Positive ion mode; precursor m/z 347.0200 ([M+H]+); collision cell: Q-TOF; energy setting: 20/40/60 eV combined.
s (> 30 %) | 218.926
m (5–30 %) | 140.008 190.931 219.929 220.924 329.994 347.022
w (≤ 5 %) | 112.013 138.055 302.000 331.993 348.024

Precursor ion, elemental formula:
C13H14BrF2N2O2+
Note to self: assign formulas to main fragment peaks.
329.994 C13H11BrF2NO2+; 302.000 C12H11BrF2NO+; 218.926 C7H2BrF2O+; 190.931 C6H2BrF2+; 140.008 C7H2F2O+; 112.013 C6H2F2+
Fragment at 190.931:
C6H2BrF2+
Determine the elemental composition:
C13H13BrF2N2O2
Degrees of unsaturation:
7
Does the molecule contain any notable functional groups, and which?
amide; benzene ring; pyrrolidine; aryl fluoride; aryl bromide
Best-matching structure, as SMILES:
CC1CN(C(=O)c2c(F)cc(Br)cc2F)CC1C(N)=O
